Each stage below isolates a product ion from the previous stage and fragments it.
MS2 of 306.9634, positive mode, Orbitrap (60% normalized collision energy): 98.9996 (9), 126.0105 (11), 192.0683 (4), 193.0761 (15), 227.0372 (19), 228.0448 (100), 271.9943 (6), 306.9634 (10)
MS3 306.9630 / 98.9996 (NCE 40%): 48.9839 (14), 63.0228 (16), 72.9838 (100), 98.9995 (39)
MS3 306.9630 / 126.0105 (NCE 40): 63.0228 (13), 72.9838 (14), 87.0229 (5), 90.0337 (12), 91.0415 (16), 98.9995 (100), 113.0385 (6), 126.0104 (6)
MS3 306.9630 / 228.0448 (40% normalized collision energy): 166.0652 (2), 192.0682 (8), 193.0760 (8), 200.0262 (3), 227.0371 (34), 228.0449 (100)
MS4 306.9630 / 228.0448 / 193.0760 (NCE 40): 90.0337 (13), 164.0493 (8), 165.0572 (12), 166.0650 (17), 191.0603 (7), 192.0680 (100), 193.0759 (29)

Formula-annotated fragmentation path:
C13H9BrClN2+, minus Br gives C13H9ClN2+, minus Cl gives C13H9N2+
ADDUCT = [M+H]+
FORMULA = C13H8BrClN2
SMILES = Clc1ccc2nc(-c3cccc(Br)c3)[nH]c2c1
